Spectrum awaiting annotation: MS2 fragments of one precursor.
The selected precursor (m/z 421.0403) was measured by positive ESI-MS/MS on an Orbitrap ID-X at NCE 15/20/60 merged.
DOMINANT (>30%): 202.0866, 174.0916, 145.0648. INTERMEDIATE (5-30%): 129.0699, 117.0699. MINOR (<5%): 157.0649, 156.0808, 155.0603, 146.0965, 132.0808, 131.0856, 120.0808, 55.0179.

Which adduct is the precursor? [M+H]+
Deduce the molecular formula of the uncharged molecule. C18H17IN2O2
Q: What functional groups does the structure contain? amide; lactam; benzene ring
Putative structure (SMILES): O=C(CN1CC(c2ccccc2)CC1=O)Nc1ccccc1I
Assigned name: N-(2-iodophenyl)-2-(2-oxo-4-phenyl-1-pyrrolidinyl)acetamide
